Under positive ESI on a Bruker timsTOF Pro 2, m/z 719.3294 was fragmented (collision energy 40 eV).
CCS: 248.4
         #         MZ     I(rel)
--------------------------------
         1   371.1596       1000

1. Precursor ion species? [2M+Na]+
2. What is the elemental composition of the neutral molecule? C19H20N6O
